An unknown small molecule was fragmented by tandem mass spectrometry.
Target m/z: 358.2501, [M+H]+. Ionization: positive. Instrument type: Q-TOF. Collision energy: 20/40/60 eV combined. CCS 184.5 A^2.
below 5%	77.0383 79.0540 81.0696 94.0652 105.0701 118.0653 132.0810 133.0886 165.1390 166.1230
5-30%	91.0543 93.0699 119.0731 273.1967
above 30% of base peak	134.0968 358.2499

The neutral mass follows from [M+H]+ as 358.2501 - 1.0073 = 357.2428 Da.
Searched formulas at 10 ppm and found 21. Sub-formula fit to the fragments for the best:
C21H31N3O2 +3.3 ppm, 99%
C16H32ClN7 +5.7 ppm, 95%
C14H28FN9O +7.7 ppm, 99%
C26H31N -7.9 ppm, 86%
Rather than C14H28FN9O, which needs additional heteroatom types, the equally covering C21H31N3O2 is selected (+3.3 ppm, RDBE 8).
Diagnostic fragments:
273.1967 C17H25N2O+, loss of C4H7NO
134.0968 C9H12N+, loss of C12H20N2O2
119.0731 C8H9N+, loss of C13H23N2O2
118.0653 C8H8N+, loss of C13H24N2O2
94.0652 C6H8N+, loss of C15H24N2O2
93.0699 C7H9+, loss of C14H23N3O2
91.0543 C7H7+, loss of C14H25N3O2; benzyl/tropylium
77.0383 C6H5+, loss of C15H27N3O2; phenyl
Fragments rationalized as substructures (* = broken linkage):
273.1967 *C1CCC(C(=O)N(C)Cc2cccc(N(C)C)c2)CC1
134.0968 *Cc1cccc(N(C)C)c1
119.0731 *c1cccc(N(C)C)c1
118.0653 *c1cccc(N(C)C)c1
Here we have 4-cyclopropaneamido-N-{[3-(dimethylamino)phenyl]methyl}-N-methylcyclohexane-1-carboxamide, C21H31N3O2, whose SMILES is O=C(C1CCC(NC(=O)C2CC2)CC1)N(C)Cc1cccc(N(C)C)c1.
